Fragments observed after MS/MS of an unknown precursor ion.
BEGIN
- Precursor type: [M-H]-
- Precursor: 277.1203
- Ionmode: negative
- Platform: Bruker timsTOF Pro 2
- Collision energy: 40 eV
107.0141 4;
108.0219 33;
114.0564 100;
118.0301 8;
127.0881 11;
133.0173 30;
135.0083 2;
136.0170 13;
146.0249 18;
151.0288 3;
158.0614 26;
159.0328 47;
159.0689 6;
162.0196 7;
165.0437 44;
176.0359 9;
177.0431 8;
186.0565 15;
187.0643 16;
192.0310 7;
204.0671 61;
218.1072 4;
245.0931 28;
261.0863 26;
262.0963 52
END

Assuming [M-H]-, subtracting the adduct gives 277.1203 + 1.0073 = 278.1276 Da for the neutral.
Considering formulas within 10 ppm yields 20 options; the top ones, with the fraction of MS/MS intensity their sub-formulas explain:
C14H18N2O4 +3.3 ppm, 94%
C9H19ClN6O2 +6.4 ppm, 86%
C8H19N6O3P +7.0 ppm, 89%
Best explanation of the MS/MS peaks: C14H18N2O4 (+3.3 ppm, RDBE 7).
So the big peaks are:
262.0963 C13H14N2O4-, loss of a methyl radical (CH3)
261.0863 C13H13N2O4-, loss of CH4
245.0931 C13H13N2O3-, loss of methanol (CH4O)
204.0671 C11H10NO3-, loss of C3H7NO
159.0328 C9H5NO2-, loss of C5H12NO2
158.0614 C10H8NO-, loss of C4H9NO3
146.0249 C8H4NO2-, loss of C6H13NO2
133.0173 C7H3NO2-, loss of C7H14NO2
108.0219 C6H4O2-, loss of C8H13N2O2
Pieces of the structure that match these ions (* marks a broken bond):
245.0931 *c1ccc(O)c(C(=O)N2CCCC2C(=O)NC)c1
204.0671 *Oc1ccc(O)c(C(=O)N2CCCC2*)c1
108.0219 *Oc1ccc(O)c(*)c1
The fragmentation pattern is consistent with CNC(=O)C1CCCN1C(=O)c1cc(OC)ccc1O, formula C14H18N2O4.
